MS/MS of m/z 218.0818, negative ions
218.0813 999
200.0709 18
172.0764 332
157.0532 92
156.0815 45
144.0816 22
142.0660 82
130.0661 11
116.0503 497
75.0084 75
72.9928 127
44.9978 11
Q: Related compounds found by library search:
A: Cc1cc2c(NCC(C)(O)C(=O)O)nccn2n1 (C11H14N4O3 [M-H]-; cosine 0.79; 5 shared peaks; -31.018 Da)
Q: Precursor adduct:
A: [M-H]-
Q: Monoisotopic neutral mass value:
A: 219.0895
Q: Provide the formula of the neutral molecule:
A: C12H13NO3
Q: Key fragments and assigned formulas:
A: 172.0764 C11H10NO-, 157.0532 C10H7NO-, 156.0815 C11H10N-, 142.0660 C10H8N-, 116.0503 C8H6N-, 75.0084 C2H3O3-, 72.9928 C2HO3-
Q: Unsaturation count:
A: 7
Q: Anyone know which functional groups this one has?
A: carboxylic acid; alcohol; benzene ring; indole
Q: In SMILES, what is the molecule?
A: CC(c1c[nH]c2ccccc12)C(O)C(=O)O
Q: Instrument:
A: Orbitrap ID-X
Q: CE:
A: stepped or merged NCE 20/30/60
